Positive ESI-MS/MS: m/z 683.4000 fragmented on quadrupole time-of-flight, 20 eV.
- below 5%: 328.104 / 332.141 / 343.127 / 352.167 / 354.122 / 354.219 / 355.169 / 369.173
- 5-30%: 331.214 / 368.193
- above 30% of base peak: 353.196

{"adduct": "[2M+Na]+", "formula": "C18H26N4O2", "fragments": "353.196 C18H26N4NaO2+"}
